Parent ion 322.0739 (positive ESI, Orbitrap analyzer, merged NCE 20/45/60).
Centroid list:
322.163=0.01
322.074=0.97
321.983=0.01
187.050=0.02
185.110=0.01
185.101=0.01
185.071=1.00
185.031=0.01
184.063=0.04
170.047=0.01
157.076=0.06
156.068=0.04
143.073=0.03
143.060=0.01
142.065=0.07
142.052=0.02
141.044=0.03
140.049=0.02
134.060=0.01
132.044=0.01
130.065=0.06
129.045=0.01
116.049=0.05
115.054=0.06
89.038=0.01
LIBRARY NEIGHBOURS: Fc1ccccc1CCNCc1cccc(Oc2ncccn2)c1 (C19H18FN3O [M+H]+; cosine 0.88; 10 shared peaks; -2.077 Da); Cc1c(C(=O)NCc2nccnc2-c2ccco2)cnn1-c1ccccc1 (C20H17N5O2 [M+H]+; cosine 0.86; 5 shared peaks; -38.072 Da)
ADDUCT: [M+H]+
NEUTRAL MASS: 321.0669
FORMULA: C18H12ClN3O
SMILES: Cc1cc(-c2nnc(-c3cccc(Cl)c3)o2)c2ccccc2n1
